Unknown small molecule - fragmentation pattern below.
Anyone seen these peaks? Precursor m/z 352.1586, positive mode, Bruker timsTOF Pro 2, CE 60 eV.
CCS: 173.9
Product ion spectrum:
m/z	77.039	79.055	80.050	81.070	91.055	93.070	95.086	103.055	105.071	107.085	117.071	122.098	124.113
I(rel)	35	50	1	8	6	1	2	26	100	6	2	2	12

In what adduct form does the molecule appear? [M+H]+. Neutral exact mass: 351.1504. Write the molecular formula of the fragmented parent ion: C18H26NO4S+. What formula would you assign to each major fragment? 124.113 C8H14N+; 105.071 C8H9+; 103.055 C8H7+; 79.055 C6H7+; 77.039 C6H5+. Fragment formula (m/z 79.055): C6H7+. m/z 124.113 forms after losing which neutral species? C10H12O4S. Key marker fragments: 77.039 = phenyl. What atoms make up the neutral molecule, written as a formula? C18H25NO4S. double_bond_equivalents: 7. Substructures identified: ester; methoxy; sulfonamide; benzene ring; pyrrolidine. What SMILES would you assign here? COC(=O)C1CC2CCCCC2N1S(=O)(=O)c1cc(C)ccc1C.
